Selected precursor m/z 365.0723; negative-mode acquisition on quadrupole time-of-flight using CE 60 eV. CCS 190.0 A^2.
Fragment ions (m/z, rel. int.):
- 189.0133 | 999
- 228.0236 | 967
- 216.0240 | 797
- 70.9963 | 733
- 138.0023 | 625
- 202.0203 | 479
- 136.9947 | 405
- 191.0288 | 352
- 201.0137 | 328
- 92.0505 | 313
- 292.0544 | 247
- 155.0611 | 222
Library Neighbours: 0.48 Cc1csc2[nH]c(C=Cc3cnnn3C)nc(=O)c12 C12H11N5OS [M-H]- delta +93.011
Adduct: [M-H]-
Neutral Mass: 366.0787
Candidate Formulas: C16H21Cl2FO4 (-1.4 ppm), C18H14N4O3S (+2.5 ppm), C21H10F4N2 (+4.3 ppm); 153 CHNOPSFCl formulas within 10 ppm
Formula: C18H14N4O3S
Smiles: Cc1c(C(=O)O)sc2nc(Cc3cnn(-c4ccccc4)c3)[nH]c(=O)c12
